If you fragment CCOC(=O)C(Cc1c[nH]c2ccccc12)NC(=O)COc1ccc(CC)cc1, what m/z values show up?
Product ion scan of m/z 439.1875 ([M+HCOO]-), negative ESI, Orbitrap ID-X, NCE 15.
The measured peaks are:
393.1798 (100, C23H25N2O4-), 264.1222 (41, C14H18NO4-), 44.9976 (25, CHO2-), 218.0806 (21, C12H12NO3-), 121.0649 (20, C8H9O-), 162.0909 (4, C10H12NO-)
